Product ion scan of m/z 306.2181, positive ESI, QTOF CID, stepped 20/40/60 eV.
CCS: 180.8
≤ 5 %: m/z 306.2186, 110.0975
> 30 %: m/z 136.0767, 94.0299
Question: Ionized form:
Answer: [M+H]+
Question: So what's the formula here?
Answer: C17H27N3O2
Question: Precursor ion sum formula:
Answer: C17H28N3O2+
Question: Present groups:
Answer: amide; lactam
Question: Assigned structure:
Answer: CC(C)n1cccc1C(=O)NC1CCC(=O)NC1C(C)(C)C
